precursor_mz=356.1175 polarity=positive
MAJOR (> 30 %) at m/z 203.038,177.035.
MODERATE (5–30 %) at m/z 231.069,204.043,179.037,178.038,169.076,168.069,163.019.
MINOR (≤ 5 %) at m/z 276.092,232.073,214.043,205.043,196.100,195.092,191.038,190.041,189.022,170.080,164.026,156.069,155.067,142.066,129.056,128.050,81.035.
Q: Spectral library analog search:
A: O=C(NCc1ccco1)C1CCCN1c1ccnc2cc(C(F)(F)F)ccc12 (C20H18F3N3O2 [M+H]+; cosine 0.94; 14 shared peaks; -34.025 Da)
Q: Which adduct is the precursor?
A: [M+H]+
Q: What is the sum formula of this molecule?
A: C19H18ClN3O2
Q: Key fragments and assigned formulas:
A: 203.038 C11H8ClN2+; 169.076 C11H9N2+; 168.069 C11H8N2+
Q: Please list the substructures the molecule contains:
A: amide; benzene ring; pyridine; pyrrolidine; furan; aryl chloride
Q: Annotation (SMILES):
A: O=C(NCc1ccco1)C1CCCN1c1ccnc2ccc(Cl)cc12
Q: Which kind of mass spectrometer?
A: Bruker timsTOF Pro 2
Q: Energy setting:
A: 60 eV
Q: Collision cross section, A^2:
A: 181.2
